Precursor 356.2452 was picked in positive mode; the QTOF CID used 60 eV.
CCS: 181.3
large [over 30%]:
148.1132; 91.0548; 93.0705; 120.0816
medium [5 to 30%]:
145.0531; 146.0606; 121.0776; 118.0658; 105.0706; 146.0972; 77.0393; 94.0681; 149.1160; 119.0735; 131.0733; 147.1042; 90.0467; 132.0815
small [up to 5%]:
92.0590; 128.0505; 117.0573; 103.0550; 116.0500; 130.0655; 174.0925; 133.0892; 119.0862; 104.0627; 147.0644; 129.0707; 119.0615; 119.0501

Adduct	[M+H]+
Neutral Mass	355.2372
Precursor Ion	C20H30N5O+
Fragments	148.1132 C10H14N+, 146.0972 C10H12N+, 121.0776 C7H9N2+, 120.0816 C8H10N+, 118.0658 C8H8N+, 105.0706 C8H9+, 93.0705 C7H9+, 91.0548 C7H7+
Diagnostic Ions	91.0548 = benzyl/tropylium; 77.0393 = phenyl
Formula	C20H29N5O
Rdbe	9
Groups	tertiary amine; urea; benzene ring; pyrazole
Smiles	CCN(Cc1ccc(CN(C)C)cc1)C(=O)NC1CCc2[nH]ncc2C1
